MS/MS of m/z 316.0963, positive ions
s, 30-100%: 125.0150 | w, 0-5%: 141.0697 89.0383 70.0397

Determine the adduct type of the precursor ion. [M+H]+
Best-fit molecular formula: C15H14ClN5O
Key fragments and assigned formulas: 125.0150 C7H6Cl+
What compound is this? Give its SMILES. Clc1ccc(COc2ccc(CNc3nn[nH]n3)cc2)cc1
Which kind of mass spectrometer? Orbitrap ID-X
CE: NCE 60
